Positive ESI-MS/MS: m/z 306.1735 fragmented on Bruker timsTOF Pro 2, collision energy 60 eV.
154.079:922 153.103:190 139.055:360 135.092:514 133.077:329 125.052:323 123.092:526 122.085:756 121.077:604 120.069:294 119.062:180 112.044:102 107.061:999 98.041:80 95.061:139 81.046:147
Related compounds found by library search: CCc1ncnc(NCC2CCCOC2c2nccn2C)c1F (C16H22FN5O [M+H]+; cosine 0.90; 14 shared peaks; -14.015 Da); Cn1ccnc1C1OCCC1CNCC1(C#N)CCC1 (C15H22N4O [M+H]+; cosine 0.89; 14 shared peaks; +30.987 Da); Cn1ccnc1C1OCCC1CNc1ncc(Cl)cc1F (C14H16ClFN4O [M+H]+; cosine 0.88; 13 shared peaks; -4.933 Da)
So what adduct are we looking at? [M+H]+
Molecular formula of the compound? C15H20FN5O
Identify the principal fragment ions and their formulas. 154.079 C7H9FN3+, 153.103 C8H13N2O+, 125.052 C6H6FN2+, 112.044 C5H5FN2+
Predicted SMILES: CCc1ncnc(NCC2CCOC2c2nccn2C)c1F
